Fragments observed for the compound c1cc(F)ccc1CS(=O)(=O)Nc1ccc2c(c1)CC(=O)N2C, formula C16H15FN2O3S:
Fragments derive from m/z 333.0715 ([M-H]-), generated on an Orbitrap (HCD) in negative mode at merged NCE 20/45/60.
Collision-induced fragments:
- Strong (> 30 %): 160.064 [C9H8N2O-] 333.072 [C16H14FN2O3S-]
- Medium (5–30 %): 159.056 [C9H7N2O-] 224.026 [C9H8N2O3S-]
- Weak (≤ 5 %): 79.957 [O3S-]
